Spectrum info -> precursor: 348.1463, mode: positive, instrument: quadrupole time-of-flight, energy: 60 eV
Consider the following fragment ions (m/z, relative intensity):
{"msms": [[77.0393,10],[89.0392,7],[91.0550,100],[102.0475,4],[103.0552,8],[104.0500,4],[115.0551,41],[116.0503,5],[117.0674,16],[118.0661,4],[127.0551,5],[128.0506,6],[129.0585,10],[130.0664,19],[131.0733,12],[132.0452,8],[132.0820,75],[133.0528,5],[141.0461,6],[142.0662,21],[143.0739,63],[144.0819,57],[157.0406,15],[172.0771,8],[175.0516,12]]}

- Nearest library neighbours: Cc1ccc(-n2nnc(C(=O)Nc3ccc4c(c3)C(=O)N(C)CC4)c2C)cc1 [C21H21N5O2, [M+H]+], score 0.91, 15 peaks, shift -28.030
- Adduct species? [M+H]+
- Theoretical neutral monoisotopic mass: 347.1382
- Which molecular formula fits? C19H17N5O2
- Please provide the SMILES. Cc1ccc(-n2nnc(C(=O)Nc3ccc4c(c3)C(=O)NC4)c2C)cc1
